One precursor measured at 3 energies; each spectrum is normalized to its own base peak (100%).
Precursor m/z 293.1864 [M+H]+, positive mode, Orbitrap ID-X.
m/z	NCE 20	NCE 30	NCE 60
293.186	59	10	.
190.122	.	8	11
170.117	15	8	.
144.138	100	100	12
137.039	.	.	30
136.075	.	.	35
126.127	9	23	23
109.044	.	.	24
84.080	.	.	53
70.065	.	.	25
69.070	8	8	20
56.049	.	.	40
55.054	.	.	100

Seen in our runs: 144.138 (C8H18NO+) tops the low-energy scan, 55.054 (C4H7+) tops the high-energy scan.
{"fragments": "170.117 C9H16NO2+, 144.138 C8H18NO+, 136.075 C8H10NO+, 126.127 C8H16N+, 84.080 C5H10N+, 70.065 C4H8N+, 69.070 C5H9+, 56.049 C3H6N+", "formula": "C16H24N2O3", "smiles": "c1c(NC(=O)N2CCC(CC)(CO)CC2)cccc1OC"}
